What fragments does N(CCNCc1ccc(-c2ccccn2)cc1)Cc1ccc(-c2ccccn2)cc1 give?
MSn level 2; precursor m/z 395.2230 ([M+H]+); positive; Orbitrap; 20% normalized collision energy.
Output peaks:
{"peakList": [[168.081, 1.00], [211.123, 0.38], [185.107, 0.19], [395.223, 0.12], [226.134, 0.05]]}
